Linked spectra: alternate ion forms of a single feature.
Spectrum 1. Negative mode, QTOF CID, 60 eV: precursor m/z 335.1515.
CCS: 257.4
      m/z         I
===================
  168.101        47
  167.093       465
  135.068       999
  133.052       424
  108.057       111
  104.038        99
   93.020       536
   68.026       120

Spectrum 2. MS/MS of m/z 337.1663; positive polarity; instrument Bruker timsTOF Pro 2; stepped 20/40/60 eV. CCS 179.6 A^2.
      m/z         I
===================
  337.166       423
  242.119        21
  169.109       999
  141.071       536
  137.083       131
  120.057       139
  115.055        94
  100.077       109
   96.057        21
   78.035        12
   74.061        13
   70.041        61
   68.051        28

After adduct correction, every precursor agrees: 336.1588 from 335.1515 as [M-H]-, 336.1590 from 337.1663 as [M+H]+.
formula	C19H20N4O2
fragments	from the [M+H]+ precursor, 169.109 C7H13N4O+; 141.071 C11H9+; 137.083 C6H9N4+; 120.057 C6H6N3+; 100.077 C5H10NO+
smiles	COC1CC(c2ncn[nH]2)N(C(=O)Cc2ccc3ccccc3c2)C1
